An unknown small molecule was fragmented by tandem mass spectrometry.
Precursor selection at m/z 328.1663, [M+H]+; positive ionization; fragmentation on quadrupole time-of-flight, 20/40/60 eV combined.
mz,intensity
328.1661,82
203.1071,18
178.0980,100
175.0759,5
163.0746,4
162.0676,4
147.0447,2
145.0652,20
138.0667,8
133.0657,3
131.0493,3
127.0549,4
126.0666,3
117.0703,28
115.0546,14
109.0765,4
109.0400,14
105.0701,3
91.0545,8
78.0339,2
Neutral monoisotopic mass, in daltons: 327.1583. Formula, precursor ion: C18H22N3O3+. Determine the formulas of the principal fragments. 178.0980 C9H12N3O+; 145.0652 C10H9O+; 117.0703 C9H9+. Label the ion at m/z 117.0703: C9H9+. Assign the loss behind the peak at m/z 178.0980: C9H10O2. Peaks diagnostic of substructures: 91.0545 = benzyl/tropylium. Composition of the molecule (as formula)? C18H21N3O3. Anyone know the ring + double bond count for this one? 10. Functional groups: methoxy, aniline nitrogen, benzene ring, pyrrolidine, pyrimidine. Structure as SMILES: COc1ccnc(N2CCCC2c2ccc3c(c2)OCCCO3)n1.
